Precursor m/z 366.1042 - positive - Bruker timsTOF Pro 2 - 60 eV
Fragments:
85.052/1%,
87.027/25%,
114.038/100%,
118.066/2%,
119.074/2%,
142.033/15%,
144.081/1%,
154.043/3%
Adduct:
[M+H]+
Write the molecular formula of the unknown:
C17H20ClN3O2S
Resolved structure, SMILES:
Cc1sc(=O)n(CC(=O)N2CCNCC2c2ccccc2Cl)c1C
